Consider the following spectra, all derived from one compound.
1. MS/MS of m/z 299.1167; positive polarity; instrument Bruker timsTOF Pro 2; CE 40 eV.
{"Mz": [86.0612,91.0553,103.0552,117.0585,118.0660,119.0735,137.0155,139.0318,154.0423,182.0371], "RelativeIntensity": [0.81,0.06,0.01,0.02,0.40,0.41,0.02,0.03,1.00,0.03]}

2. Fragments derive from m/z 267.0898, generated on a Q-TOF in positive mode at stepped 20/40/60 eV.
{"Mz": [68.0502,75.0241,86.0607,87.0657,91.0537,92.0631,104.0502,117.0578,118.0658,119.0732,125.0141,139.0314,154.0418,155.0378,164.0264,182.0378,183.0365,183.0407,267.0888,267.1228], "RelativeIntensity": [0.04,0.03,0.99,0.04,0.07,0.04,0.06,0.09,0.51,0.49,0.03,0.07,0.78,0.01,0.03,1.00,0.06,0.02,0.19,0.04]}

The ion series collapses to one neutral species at 298.1094 from 299.1167 as [M+H]+, 298.1087 from 267.0898 as [M+H-CH3OH]+.
1. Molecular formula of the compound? C14H19ClN2O3
2. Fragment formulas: from the [M+H]+ precursor, 154.0423 C8H9ClN+; 119.0735 C8H9N+; 118.0660 C8H8N+; 91.0553 C7H7+; 86.0612 C4H8NO+
3. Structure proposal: COC(CNC(=O)C1COCCN1)c1ccccc1Cl
